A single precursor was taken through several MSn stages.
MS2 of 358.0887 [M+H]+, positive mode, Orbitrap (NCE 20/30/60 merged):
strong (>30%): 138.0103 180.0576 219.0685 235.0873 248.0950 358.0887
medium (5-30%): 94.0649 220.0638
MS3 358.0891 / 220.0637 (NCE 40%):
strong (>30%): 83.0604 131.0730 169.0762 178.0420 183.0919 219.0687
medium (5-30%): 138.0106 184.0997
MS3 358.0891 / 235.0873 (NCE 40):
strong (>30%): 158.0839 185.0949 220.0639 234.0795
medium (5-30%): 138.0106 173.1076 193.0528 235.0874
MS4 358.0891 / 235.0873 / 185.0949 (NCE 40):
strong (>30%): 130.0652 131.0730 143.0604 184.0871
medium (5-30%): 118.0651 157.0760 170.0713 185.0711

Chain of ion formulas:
C17H17ClN5S+, minus C6H6N2S gives C11H11ClN3+
C17H17ClN5S+, minus C5H3N2S gives C12H14ClN3+, minus CH3Cl gives C11H11N3+
formula	C17H16ClN5S
smiles	CC(C)c1c(NCc2nc(C#N)cs2)cnn1-c1ccccc1Cl
name	2-({[1-(2-chlorophenyl)-5-(propan-2-yl)-1H-pyrazol-4-yl]amino}methyl)-1,3-thiazole-4-carbonitrile
